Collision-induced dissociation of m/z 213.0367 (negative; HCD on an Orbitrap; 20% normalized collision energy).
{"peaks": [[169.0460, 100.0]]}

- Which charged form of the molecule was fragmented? [M-H]-
- What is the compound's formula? C10H8F2O3
- Propose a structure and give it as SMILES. O=C(O)C1COc2c(F)cc(F)cc2C1
